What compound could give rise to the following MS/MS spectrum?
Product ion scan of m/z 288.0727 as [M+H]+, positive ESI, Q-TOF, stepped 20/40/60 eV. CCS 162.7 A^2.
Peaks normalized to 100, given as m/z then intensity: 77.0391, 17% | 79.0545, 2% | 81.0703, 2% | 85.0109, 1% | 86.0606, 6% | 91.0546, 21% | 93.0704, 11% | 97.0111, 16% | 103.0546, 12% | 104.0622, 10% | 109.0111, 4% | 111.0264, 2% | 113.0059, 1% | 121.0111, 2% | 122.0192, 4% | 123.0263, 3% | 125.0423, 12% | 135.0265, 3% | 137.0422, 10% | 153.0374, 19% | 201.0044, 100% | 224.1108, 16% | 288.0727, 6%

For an [M+H]+ ion, the uncharged species has mass 288.0727 - 1.0073 = 287.0654 Da.
Candidates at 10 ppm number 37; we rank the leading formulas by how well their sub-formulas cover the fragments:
C12H17NO3S2 +1.5 ppm, 99%
C10H11F2N5OS +0.6 ppm, 93%
C13H10FN5S +4.6 ppm, 83%
C12H9N5O4 -0.1 ppm, 66%
C7H9F4N5O3 +4.4 ppm, 62%
Best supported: C12H17NO3S2, mass error +1.5 ppm, RDBE 5.
Here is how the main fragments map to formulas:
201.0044 C8H9O2S2+, loss of morpholine (C4H9NO)
137.0422 C8H9S+, loss of C4H9NO3S
125.0423 C7H9S+, loss of C5H9NO3S
122.0192 C7H6S+, loss of C5H12NO3S
109.0111 C6H5S+, loss of C6H13NO3S
86.0606 C4H8NO+, loss of C8H10O2S2
Cleavage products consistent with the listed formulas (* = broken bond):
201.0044 *S(=O)(=O)c1ccc(C2(C)CC2)s1
137.0422 *c1ccc(C2(C)CC2)s1
125.0423 *c1ccc(C2(*)CC2)s1
122.0192 *c1ccc(C2(*)CC2)s1
With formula C12H17NO3S2, the structure that explains the spectrum is CC1(c2ccc(S(=O)(=O)N3CCOCC3)s2)CC1.
